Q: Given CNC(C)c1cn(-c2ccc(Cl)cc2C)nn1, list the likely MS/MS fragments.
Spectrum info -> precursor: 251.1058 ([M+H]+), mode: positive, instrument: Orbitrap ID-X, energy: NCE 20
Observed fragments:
192.0574	999
157.0885	414
220.0638	77	C11H11ClN3+
156.0808	24
152.0262	22
